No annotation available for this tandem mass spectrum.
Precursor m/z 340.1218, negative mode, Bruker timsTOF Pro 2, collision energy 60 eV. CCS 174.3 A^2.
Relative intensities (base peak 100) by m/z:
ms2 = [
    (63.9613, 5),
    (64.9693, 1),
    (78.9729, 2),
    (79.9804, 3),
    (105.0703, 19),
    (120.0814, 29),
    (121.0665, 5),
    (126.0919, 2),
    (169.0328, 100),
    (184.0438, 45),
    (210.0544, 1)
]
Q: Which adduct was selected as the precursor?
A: [M-H]-
Q: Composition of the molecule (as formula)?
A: C16H23NO5S
Q: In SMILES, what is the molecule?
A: OC(C)C1CCCN(S(=O)(=O)c2cc(C)c(C)c(C(=O)O)c2)C1
